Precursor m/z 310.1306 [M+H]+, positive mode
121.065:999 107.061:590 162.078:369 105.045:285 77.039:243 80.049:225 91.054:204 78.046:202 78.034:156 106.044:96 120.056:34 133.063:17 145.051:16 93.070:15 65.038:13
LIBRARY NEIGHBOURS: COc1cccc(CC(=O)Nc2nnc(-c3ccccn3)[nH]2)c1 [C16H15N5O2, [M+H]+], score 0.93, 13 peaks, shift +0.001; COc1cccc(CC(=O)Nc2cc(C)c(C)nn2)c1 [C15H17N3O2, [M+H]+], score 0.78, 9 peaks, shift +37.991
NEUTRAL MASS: 309.1226
FORMULA: C16H15N5O2
FRAGMENTS: 162.078 C7H8N5+; 121.065 C8H9O+; 77.039 C6H5+
DIAGNOSTIC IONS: 121.065 = methoxybenzyl; 91.054 = benzyl/tropylium; 77.039 = phenyl
SMILES: c1(NC(=O)Cc2ccc(OC)cc2)nnc(-c2ccccn2)[nH]1
INSTRUMENT: Bruker timsTOF Pro 2
COLLISION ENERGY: 60 eV
CCS: 177.3
